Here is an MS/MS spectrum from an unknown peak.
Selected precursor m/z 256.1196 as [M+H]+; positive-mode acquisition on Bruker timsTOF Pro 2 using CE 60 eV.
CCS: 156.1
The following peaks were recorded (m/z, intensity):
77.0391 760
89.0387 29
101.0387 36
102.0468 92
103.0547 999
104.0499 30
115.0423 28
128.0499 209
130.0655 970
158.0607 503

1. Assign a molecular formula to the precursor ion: C13H14N5O+
2. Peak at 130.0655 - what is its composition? C9H8N+
3. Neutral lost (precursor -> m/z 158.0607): C3H6N4
4. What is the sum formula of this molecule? C13H13N5O
5. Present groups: amide, benzene ring, indole
6. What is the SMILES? Cn1cnnc1NC(=O)c1cn(C)c2ccccc12
